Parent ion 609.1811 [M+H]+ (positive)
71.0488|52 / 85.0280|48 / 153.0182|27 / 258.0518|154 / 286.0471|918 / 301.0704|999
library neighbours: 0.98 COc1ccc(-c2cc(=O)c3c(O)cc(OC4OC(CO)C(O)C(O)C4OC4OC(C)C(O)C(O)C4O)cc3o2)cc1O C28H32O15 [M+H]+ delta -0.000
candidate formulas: C28H31F3N4O4S2 (-0.1 ppm), C28H32O15 (-0.5 ppm), C23H36Cl2F6O7 (-0.7 ppm), C32H34FN2O3PS2 (+0.9 ppm), C23H40ClF6O3PS2 (-1.8 ppm); 469 CHNOPSFCl formulas within 5 ppm
formula: C28H32O15
smiles: COc1ccc(-c2cc(=O)c3c(O)cc(OC4OC(COC5OC(C)C(O)C(O)C5O)C(O)C(O)C4O)cc3o2)cc1O
name: diosmin
reported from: Citrus reticulata, Citrus deliciosa, among others
instrument: Orbitrap ID-X
collision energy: NCE 60%
